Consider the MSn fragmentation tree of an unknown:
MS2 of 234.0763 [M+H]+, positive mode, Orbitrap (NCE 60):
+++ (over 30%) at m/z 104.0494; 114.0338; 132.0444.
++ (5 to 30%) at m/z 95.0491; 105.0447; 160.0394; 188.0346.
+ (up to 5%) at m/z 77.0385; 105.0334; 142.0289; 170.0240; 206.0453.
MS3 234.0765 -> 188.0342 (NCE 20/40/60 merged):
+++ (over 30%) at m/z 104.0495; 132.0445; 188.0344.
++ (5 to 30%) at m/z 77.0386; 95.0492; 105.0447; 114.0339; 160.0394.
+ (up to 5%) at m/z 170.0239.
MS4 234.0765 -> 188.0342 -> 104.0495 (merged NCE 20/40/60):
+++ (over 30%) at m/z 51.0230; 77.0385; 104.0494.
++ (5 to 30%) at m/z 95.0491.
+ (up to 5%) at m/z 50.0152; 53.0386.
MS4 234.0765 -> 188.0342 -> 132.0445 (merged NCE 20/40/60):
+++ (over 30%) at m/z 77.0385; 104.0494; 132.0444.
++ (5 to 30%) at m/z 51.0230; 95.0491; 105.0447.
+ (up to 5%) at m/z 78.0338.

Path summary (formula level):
C12H12NO4+ -(C2H6O)-> C10H6NO3+ -(C3O3)-> C7H6N+
C12H12NO4+ -(C2H6O)-> C10H6NO3+ -(C2O2)-> C8H6NO+
formula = C12H11NO4
name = ethyl 2,3-dioxo-1,4-dihydroquinoline-4-carboxylate
smiles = CCOC(=O)C1C(=O)C(=O)Nc2ccccc21
